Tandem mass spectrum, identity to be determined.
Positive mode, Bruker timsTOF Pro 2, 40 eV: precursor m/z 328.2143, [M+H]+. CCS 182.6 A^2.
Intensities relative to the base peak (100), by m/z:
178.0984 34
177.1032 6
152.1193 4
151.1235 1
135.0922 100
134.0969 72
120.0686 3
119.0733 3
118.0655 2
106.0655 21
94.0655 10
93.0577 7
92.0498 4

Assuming [M+H]+, what neutral mass results? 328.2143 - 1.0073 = 327.2070 Da.
15 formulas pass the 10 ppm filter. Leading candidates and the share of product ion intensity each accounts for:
C15H26FN5O2 -0.1 ppm, 99%
C16H30N3O2P -1.7 ppm, 99%
C18H25N5O +3.4 ppm, 99%
C15H29N5OS -6.9 ppm, 99%
Fragment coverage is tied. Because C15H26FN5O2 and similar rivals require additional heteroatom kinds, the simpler C18H25N5O is chosen (+3.4 ppm; RDBE 9).
Proposed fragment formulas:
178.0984 C9H12N3O+, loss of C9H14N2
135.0922 C8H11N2+, loss of C10H15N3O
134.0969 C9H12N+, loss of C9H14N4O
106.0655 C7H8N+, loss of C11H18N4O
94.0655 C6H8N+, loss of C12H18N4O
Observed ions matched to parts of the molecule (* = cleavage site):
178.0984 *C(=O)NCc1cccc(N(C)C)n1
135.0922 *Cc1cccc(N(C)C)n1
134.0969 *C(CCC)c1ccccn1
106.0655 *CC(*)c1ccccn1
Thus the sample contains 3-{[6-(dimethylamino)pyridin-2-yl]methyl}-1-[1-(pyridin-2-yl)butyl]urea (C18H25N5O), drawn as n1c(CNC(=O)NC(CCC)c2ccccn2)cccc1N(C)C.
